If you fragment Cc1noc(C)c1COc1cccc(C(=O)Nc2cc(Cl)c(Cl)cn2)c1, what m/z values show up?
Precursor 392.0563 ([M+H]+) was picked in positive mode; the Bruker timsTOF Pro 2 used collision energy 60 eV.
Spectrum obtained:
dominant (above 30% of base peak): [93.0338 [C6H5O+], 121.0288 [C7H5O2+], 145.9563 [C5H2Cl2N+]]
intermediate (5-30%): [68.0502 [C4H6N+], 109.9796 [C5HClN+], 264.9935 [C12H7Cl2N2O+]]
minor (below 5%): [65.0394 [C5H5+], 110.0605 [C6H8NO+]]
Collision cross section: 181.8
